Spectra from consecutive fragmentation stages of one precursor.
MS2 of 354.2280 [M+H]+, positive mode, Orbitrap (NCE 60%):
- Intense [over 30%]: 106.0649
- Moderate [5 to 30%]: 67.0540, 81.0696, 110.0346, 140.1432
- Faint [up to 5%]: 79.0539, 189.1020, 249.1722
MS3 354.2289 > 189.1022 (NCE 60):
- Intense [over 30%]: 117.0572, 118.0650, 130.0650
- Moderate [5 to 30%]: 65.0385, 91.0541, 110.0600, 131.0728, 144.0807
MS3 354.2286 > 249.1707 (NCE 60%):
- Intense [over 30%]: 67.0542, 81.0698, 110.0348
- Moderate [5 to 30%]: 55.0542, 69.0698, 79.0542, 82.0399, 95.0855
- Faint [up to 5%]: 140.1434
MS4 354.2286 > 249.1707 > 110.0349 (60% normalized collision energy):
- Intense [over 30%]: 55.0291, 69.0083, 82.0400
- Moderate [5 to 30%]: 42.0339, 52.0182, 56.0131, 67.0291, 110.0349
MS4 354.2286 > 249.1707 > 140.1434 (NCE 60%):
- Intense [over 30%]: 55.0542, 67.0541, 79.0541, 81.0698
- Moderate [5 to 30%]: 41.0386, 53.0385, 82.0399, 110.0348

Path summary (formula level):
C20H28N5O+ -(C7H7N)-> C13H21N4O+ -(C9H17N)-> C4H4N3O+
C20H28N5O+ -(C7H7N)-> C13H21N4O+ -(C4H3N3O)-> C9H18N+
formula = C20H27N5O
smiles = CC1CCN(C(=O)Nc2ccn(CCc3ccncc3)n2)CC12CCC2
